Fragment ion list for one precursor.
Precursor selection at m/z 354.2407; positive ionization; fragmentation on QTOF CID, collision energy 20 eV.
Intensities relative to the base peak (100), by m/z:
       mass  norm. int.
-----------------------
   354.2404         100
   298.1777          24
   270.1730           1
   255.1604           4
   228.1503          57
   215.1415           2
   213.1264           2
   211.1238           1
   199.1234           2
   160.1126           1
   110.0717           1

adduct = [M+H]+
neutral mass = 353.2328
precursor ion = C19H28N7+
formula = C19H27N7
smiles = CCCc1c(NCc2nnnn2C(C)(C)C)cnn1-c1ccccc1C
